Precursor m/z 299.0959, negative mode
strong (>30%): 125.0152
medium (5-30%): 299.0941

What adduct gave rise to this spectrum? [M-H]-. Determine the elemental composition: C17H17ClN2O. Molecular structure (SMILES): C1CC1c1cncc(CNC(=O)Cc2ccc(Cl)cc2)c1. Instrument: Orbitrap ID-X. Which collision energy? NCE 15/20/60 merged.
